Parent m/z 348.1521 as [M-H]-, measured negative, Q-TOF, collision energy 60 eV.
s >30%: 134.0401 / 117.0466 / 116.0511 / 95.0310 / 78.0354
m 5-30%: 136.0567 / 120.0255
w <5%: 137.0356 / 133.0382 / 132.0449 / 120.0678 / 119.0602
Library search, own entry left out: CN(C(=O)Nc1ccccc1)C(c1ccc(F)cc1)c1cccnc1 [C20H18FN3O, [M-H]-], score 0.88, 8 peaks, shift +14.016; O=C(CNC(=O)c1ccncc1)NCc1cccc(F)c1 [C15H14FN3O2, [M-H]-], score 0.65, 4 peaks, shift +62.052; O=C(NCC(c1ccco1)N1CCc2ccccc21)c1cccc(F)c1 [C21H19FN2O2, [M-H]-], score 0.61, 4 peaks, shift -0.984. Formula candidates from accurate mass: C15H28ClN3O2S (+0.9 ppm), C21H20FN3O (+1.0 ppm), C8H19F4N9O2 (-1.2 ppm), C14H28N3O3PS (+1.4 ppm), C10H26Cl2FN7O (+9.7 ppm); 51 CHNOPSFCl formulas within 10 ppm. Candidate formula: C21H20FN3O. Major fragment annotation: 136.0567 C8H7FN-, 134.0401 C8H5FN-, 116.0511 C8H6N-, 95.0310 C6H4F-, 78.0354 C5H4N-. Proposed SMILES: Cc1ccccc1NC(=O)N(C)C(c1ccc(F)cc1)c1cccnc1.
